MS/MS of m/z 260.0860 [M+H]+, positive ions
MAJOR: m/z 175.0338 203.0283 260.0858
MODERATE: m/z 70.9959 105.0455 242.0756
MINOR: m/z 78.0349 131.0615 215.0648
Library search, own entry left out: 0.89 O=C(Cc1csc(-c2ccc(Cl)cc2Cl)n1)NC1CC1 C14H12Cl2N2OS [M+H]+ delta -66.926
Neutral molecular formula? C13H13N3OS
Annotate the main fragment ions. 242.0756 C13H12N3S+; 203.0283 C10H7N2OS+; 175.0338 C9H7N2S+
Substructures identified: amide, pyridine, thiazole
Write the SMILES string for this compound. c1cccc(-c2nc(CC(=O)NCC=C)cs2)n1
MS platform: Bruker timsTOF Pro 2
CE: 20/40/60 eV combined
CCS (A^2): 157.3
